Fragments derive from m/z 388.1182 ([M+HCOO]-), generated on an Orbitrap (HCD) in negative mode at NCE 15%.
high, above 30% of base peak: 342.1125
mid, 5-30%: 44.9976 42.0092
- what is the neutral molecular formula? C17H18ClN5O
- Translate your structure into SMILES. c1(NCc2cc(Cl)ccc2OCc2ccccc2)nnnn1CC
- Compound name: N-[2-(benzyloxy)-5-chlorobenzyl]-N-(1-ethyl-1H-tetraazol-5-yl)amine
